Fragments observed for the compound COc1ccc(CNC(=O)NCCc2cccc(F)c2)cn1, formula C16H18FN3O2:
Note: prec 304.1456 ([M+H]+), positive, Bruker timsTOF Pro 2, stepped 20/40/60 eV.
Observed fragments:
x: 78.034 intensity: 4 assignment: C5H4N+; x: 90.034 intensity: 2 assignment: C6H4N+; x: 105.045 intensity: 8 assignment: C6H5N2+; x: 106.029 intensity: 4 assignment: C6H4NO+; x: 108.045 intensity: 20 assignment: C6H6NO+; x: 110.060 intensity: 4 assignment: C6H8NO+; x: 122.061 intensity: 12; x: 133.040 intensity: 19; x: 139.087 intensity: 4; x: 150.043 intensity: 6 assignment: C7H6N2O2+; x: 165.067 intensity: 100 assignment: C8H9N2O2+; x: 304.147 intensity: 81 assignment: C16H19FN3O2+
Ion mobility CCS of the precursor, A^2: 163.1
